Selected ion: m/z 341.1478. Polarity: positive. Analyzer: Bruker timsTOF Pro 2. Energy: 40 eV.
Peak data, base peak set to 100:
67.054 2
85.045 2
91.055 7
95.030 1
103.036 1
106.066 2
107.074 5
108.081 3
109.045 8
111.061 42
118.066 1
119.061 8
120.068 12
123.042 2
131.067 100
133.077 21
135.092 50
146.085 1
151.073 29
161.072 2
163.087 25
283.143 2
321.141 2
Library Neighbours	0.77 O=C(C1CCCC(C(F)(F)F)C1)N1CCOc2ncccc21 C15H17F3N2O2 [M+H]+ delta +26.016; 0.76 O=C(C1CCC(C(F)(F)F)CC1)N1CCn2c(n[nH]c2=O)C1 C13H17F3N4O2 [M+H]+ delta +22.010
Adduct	[M+H]+
Formula	C17H19F3N2O2
Fragments	163.087 C9H11N2O+; 151.073 C7H10F3+; 131.067 C7H9F2+
Smiles	CN1C(=O)CN(C(=O)C2CCCC(C(F)(F)F)C2)c2ccccc21
